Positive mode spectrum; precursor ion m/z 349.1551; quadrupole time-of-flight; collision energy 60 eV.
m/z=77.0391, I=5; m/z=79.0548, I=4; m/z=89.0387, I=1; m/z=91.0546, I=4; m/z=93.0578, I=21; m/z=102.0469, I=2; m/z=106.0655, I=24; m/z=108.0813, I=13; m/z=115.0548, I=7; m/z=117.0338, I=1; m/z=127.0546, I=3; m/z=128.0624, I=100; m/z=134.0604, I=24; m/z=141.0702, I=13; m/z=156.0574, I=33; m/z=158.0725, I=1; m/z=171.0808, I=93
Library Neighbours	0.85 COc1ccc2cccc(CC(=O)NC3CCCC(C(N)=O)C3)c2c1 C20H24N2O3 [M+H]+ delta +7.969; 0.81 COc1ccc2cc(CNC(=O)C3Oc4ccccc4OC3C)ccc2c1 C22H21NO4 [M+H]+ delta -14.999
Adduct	[M+H]+
Candidate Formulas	C21H20N2O3 (+1.2 ppm), C15H26Cl2N4O (-1.6 ppm), C11H18F6N6 (-5.4 ppm), C13H27ClF2N2O2S (+8.2 ppm); 69 CHNOPSFCl formulas within 10 ppm
Formula	C21H20N2O3
Diagnostic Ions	91.0546 = benzyl/tropylium; 77.0391 = phenyl
Smiles	c1(C)cc(NC(=O)Cc2cccc3ccc(OC)cc23)ccc1C(N)=O
